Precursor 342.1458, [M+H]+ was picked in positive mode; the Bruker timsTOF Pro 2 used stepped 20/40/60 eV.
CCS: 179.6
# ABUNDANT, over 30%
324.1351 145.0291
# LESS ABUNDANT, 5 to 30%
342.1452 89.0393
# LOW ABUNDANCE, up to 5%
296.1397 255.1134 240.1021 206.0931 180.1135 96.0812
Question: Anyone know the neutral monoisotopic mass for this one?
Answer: 341.1376
Question: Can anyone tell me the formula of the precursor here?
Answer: C18H20N3O4+
Question: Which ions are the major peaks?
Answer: 324.1351 C18H18N3O3+; 240.1021 C15H14NO2+; 206.0931 C10H12N3O2+; 145.0291 C9H5O2+; 89.0393 C7H5+
Question: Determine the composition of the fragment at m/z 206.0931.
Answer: C10H12N3O2+
Question: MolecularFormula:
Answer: C18H19N3O4
Question: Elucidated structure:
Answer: Cc1noc(CC2(O)CCCN(C(=O)c3cc4ccccc4o3)C2)n1
Question: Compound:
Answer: 1-(1-benzofuran-2-carbonyl)-3-[(3-methyl-1,2,4-oxadiazol-5-yl)methyl]piperidin-3-ol
